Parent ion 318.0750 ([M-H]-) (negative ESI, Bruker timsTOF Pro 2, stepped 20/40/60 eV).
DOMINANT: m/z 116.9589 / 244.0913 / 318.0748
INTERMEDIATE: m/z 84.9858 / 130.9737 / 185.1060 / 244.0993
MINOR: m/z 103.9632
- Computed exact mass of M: 319.0813
- Formula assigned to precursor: C15H16N3OS2-
- Which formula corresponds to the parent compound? C15H17N3OS2
- how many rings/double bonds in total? 9
- Exam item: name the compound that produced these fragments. N-[2-(2,3-dihydro-1H-inden-2-yl)ethyl]-2-(1,3,4-thiadiazol-2-ylsulfanyl)acetamide
- Connectivity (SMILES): O=C(CSc1nncs1)NCCC1Cc2ccccc2C1
